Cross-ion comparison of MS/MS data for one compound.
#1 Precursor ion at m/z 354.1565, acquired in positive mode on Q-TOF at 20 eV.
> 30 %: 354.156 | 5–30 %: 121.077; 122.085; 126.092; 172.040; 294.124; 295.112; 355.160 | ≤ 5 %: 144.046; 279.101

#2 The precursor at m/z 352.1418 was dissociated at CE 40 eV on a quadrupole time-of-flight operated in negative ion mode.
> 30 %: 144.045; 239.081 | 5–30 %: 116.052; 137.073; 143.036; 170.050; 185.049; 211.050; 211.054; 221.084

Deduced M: 353.1492 from 354.1565 as [M+H]+, 353.1491 from 352.1418 as [M-H]-.
FORMULA: C18H19N5O3
FRAGMENTS: from the [M+H]+ precursor, 172.040 C10H6NO2+, 144.046 C9H6NO+, 122.085 C7H10N2+, 121.077 C7H9N2+
SMILES: COC1CN(C(=O)c2cc(O)nc3ccccc23)CC1c1cn(C)nn1
NAME: 4-[(3S,4S)-3-methoxy-4-(1-methyl-1H-1,2,3-triazol-4-yl)pyrrolidine-1-carbonyl]quinolin-2-ol
